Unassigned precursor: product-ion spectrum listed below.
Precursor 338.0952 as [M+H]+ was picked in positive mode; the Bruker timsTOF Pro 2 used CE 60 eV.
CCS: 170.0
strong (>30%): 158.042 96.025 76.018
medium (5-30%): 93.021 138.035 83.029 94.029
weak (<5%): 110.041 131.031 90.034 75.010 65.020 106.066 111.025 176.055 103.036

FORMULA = C15H13F2N3O4
SMILES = CN(C(=O)c1cc(OCC(F)F)ccn1)c1ccc([N+](=O)[O-])cc1
